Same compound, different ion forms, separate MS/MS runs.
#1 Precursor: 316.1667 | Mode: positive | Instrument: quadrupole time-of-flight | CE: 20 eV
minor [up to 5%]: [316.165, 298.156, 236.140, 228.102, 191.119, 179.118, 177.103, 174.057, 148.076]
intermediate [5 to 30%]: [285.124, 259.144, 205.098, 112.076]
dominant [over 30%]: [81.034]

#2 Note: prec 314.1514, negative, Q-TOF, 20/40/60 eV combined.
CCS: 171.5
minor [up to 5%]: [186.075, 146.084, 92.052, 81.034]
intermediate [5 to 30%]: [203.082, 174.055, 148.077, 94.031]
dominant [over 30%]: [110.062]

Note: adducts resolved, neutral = 315.1594 from 316.1667 as [M+H]+; 315.1587 from 314.1514 as [M-H]-.
Question: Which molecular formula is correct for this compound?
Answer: C17H21N3O3
Question: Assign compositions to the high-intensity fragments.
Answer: from the [M+H]+ precursor, 285.124 C16H17N2O3+, 259.144 C15H19N2O2+, 205.098 C11H13N2O2+, 112.076 C6H10NO+, 81.034 C5H5O+
Question: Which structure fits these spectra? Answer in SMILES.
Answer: c1coc(CN(C)C(=O)NCCc2cccc(C(=O)NC)c2)c1
